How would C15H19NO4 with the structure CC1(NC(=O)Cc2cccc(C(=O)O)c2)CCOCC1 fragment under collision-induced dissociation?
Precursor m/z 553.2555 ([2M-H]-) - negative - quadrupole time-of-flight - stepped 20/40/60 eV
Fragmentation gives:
[91.0555,4] (C7H7-)
[135.0455,3] (C8H7O2-)
[232.1342,27] (C14H18NO2-)
[276.1244,100] (C15H18NO4-)
